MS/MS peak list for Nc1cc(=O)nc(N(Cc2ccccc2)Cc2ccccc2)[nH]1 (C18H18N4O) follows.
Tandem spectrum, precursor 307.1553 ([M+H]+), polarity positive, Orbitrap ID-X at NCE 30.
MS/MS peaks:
Large, 30-100%: m/z 91.054 [C7H7+]
Medium, 5-30%: m/z 181.101 [C14H13+] 215.092 [C11H11N4O+] 307.155 [C18H19N4O+]
Small, 0-5%: m/z 139.061 [C5H7N4O+] 229.108 [C12H13N4O+]
